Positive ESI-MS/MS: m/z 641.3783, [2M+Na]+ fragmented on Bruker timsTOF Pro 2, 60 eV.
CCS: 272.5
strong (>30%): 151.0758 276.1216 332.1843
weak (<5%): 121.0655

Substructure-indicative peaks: 121.0655 = methoxybenzyl. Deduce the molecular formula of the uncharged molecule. C17H27NO4. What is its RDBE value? 5. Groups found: amide, methoxy, benzene ring. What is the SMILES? CCOCC(=O)N(Cc1ccc(OC)cc1OC)C(C)(C)C.
